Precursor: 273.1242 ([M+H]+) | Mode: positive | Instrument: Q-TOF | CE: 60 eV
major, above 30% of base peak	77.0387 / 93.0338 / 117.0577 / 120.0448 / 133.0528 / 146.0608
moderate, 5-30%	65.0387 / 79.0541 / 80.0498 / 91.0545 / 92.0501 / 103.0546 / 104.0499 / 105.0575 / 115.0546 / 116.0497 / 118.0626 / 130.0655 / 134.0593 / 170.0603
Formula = C15H16N2O3
Smiles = Cc1nc(C)c(C(=O)N2CC(C)Oc3ccccc32)o1
